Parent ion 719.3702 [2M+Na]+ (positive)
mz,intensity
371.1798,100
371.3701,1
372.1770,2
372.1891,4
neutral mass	348.1910
formula	C16H24N6O3
instrument	Bruker timsTOF Pro 2
collision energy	20/40/60 eV combined
ccs	266.1
